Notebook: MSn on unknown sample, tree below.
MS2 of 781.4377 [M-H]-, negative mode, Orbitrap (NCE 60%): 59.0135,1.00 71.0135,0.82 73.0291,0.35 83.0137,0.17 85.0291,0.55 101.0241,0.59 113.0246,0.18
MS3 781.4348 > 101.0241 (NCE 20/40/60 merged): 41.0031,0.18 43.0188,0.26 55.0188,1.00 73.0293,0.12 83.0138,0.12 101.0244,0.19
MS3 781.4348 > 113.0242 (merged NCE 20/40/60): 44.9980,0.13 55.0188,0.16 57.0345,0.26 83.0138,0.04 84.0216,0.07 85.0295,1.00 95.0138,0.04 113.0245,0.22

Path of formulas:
C41H65O14- -(C37H60O11)-> C4H5O3-
C41H65O14- -(C36H60O11)-> C5H5O3-
FORMULA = C41H66O14
CLASS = Steroids and steroid derivatives / Steroidal glycosides
SMILES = CC(=CCCC(C)C1CC(O)C2(C)C3CCC4C(C)(C)C(OC5OCC(O)C(O)C5OC5OC(CO)C(O)C(O)C5O)CCC45CC35CC(O)C12C)C(=O)O
